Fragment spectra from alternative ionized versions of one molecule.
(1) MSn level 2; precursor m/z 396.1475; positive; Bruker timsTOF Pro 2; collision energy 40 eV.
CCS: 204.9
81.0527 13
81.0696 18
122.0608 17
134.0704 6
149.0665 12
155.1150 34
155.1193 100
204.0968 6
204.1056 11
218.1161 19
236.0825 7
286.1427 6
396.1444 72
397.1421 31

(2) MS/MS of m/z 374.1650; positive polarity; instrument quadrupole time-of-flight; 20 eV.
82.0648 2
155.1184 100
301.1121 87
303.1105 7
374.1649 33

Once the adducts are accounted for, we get 373.1583 from 396.1475 as [M+Na]+; 373.1577 from 374.1650 as [M+H]+.
What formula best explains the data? C18H23N5O2S
Annotate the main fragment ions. from the [M+H]+ precursor, 301.1121 C15H17N4OS+; 155.1184 C8H15N2O+
Enter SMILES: Cc1ccc(NC(=O)c2nnc(CN3CCCC3C(=O)N(C)C)s2)cc1
